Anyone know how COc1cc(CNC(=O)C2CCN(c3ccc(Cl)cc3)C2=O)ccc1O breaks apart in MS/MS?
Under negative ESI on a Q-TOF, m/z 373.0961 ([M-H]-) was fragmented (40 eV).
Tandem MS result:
LARGE (above 30% of base peak)	126.0120 [C6H5ClN-] 136.0400 [C7H6NO2-] 166.0431 [C9H9ClN-] 193.0541 [C10H10ClN2-] 194.0380 [C10H9ClNO-]
MEDIUM (5-30%)	150.0123 [C8H5ClN-]
